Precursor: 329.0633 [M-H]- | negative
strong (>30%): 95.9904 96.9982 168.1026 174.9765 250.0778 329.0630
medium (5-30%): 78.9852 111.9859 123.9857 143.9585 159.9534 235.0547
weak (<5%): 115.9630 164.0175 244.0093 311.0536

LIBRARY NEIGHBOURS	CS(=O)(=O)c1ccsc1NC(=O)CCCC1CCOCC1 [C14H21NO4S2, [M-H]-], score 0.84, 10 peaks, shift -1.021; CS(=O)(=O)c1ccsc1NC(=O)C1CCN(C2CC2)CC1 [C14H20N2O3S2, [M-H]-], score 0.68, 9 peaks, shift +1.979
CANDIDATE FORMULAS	C13H18N2O4S2 (-0.7 ppm), C11H20FO6PS (+1.1 ppm), C12H14N2O9 (+2.0 ppm), C15H20Cl2N2S (-5.6 ppm), C13H18F4OS2 (-8.9 ppm); 90 CHNOPSFCl formulas within 10 ppm
FORMULA	C13H18N2O4S2
SMILES	CCC(C(=O)Nc1sccc1S(C)(=O)=O)N1CCCC1=O
NAME	N-(3-methanesulfonylthiophen-2-yl)-2-(2-oxopyrrolidin-1-yl)butanamide
INSTRUMENT	Bruker timsTOF Pro 2
COLLISION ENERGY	40 eV
CCS	180.2
